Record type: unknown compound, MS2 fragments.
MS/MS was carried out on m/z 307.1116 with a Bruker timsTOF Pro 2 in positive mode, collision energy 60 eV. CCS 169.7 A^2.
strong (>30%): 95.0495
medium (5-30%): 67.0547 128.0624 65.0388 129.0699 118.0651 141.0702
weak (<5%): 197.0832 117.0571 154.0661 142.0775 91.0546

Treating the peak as [M+H]+ leaves a neutral of 307.1116 - 1.0073 = 306.1043 Da.
Taking C15H18N2O3S from the 50 candidates at 10 ppm (+1.7 ppm error, RDBE 8).
Interpreting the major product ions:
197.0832 C13H11NO+, loss of C2H8NO2S
154.0661 C11H8N+, loss of C4H11NO3S
118.0651 C8H8N+, loss of C7H11NO3S
117.0571 C8H7N+, loss of C7H12NO3S
95.0495 C6H7O+, loss of C9H12N2O2S
67.0547 C5H7+, loss of C10H12N2O3S
65.0388 C5H5+, loss of C10H14N2O3S
Parts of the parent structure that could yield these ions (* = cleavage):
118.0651 *c1ccc2c(c1)N(*)CC2
117.0571 *c1ccc2c(c1)N(*)CC2
95.0495 *C(=O)C1=CCCC1
67.0547 *C1=CCCC1
Annotation: C1CCC=C1C(=O)N1CCc2ccc(S(=O)(=O)NC)cc21, C15H18N2O3S
